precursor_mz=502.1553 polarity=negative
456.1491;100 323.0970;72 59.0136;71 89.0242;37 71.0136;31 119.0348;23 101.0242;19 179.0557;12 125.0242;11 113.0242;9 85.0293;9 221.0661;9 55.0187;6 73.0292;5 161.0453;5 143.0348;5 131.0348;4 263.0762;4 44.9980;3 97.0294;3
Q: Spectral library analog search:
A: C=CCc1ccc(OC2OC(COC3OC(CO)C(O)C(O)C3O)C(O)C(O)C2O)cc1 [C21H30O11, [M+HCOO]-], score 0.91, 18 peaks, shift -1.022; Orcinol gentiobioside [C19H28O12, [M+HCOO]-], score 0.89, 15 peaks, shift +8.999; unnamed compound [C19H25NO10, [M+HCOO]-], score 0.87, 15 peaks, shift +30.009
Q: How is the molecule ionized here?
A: [M+HCOO]-
Q: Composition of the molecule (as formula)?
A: C20H27NO11
Q: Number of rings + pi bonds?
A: 8
Q: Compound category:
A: Organooxygen compounds / Carbohydrates and carbohydrate conjugates
Q: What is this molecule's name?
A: amygdalin
Q: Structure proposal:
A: N#CC(OC1OC(COC2OC(CO)C(O)C(O)C2O)C(O)C(O)C1O)c1ccccc1
Q: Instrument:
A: Orbitrap ID-X, MSn scans merged into one pseudo-MS2
Q: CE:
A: stepped or merged NCE 15/20/40/60
